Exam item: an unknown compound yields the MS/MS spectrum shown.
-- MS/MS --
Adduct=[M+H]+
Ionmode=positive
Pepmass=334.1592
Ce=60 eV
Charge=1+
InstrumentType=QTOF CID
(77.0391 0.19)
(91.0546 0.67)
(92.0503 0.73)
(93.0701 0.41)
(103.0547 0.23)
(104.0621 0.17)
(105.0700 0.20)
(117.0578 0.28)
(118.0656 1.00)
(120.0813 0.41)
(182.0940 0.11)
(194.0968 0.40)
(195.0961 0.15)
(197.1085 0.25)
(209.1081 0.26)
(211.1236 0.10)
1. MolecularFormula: C17H23N3O2S
2. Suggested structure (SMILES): Cc1cccc(NCc2ccccc2CS(=O)(=O)NC(C)C)n1
